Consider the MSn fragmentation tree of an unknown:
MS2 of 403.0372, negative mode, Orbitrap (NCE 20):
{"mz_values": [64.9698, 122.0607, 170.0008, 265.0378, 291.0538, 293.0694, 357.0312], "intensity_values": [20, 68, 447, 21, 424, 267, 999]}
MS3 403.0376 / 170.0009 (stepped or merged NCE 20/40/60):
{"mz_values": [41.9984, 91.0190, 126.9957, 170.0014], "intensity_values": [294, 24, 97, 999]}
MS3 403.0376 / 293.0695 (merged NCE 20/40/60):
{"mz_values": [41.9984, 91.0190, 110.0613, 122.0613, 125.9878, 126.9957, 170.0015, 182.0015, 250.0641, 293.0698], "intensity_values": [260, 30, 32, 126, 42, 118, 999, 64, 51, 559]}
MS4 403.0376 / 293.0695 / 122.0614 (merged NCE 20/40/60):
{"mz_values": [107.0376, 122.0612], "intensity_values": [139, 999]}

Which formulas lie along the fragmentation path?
C15H16ClN2O7S-, minus C8H11NO5S gives C7H5ClNO2-
C15H16ClN2O7S-, minus CH2O4S gives C14H14ClN2O3-, minus C7H6ClNO2 gives C7H8NO-
- How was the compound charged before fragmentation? [M+HCOO]-
- Formula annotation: C14H15ClN2O5S
- Assigned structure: NC(=O)C1CCS(=O)(=O)C12CN(C(=O)c1ccc(Cl)c(O)c1)C2
